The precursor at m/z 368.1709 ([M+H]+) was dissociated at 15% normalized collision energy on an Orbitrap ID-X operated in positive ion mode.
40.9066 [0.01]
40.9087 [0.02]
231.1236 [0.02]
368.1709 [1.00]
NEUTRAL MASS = 367.1644
CANDIDATE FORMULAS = C15H26FNO8 (-1.7 ppm), C19H21N5O3 (-2.2 ppm), C12H26FN7OS2 (+3.3 ppm); 30 CHNOPSFCl formulas within 5 ppm
FORMULA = C19H21N5O3
GROUPS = amide; pyridine; piperidine
SMILES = Cc1noc(C)c1CC(=O)N1CCC(c2nc(-c3ccccn3)no2)CC1
